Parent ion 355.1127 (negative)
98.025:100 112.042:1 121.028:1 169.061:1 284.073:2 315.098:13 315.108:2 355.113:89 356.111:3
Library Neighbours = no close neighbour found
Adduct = [M-H]-
Neutral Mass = 356.1184
Formula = C16H18F2N2O5
Fragments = 315.098 C16H15N2O5-
Smiles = COc1cc(CNC(=O)CCN2C(=O)CCC2=O)ccc1OC(F)F
Instrument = Bruker timsTOF Pro 2
Collision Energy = 20 eV
Ccs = 178.5
